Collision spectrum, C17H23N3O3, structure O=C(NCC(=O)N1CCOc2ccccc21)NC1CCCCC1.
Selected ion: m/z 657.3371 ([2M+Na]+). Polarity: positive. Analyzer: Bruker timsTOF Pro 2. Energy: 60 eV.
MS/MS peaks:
(241.059, 8.8) = C11H10N2NaO3+
(340.163, 100.0) = C17H23N3NaO3+
